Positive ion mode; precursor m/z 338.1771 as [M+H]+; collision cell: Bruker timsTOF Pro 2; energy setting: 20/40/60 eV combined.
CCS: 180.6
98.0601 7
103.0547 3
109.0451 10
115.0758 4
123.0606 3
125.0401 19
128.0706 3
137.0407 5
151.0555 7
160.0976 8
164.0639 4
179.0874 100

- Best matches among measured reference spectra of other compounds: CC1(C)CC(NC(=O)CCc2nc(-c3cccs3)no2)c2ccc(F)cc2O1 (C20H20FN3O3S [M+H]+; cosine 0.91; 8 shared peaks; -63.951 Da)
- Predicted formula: C18H24FNO4
- List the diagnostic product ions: 109.0451 = fluorobenzyl
- Write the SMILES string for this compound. COC1(C(=O)NC2CC(C)(C)Oc3cc(F)ccc32)CCOCC1
